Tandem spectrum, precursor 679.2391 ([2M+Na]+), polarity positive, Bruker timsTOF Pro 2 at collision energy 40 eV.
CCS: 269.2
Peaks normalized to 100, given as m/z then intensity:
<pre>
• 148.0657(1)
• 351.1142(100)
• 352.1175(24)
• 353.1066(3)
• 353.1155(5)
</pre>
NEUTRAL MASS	328.1245
FORMULA	C18H20N2O2S
SMILES	S(=O)(=O)(c1ccc(C(C)(C)C)cc1)N(CC#N)c1ccccc1
